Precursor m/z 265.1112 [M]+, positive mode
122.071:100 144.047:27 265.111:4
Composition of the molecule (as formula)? C12H17N4OS+
Precursor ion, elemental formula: C12H17N4OS+
Annotate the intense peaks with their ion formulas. 144.047 C6H10NOS+, 122.071 C6H8N3+
Biosynthetic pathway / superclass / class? Alkaloids / Nicotinic acid alkaloids
Annotated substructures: alcohol; thiazole; pyrimidine
Best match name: thiamine
Can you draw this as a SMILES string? Cc1ncc(C[n+]2csc(CCO)c2C)c(N)n1
Which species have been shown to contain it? Escherichia coli, Homo sapiens and 3 more
Instrument: Orbitrap ID-X
CE: 15% (normalized)
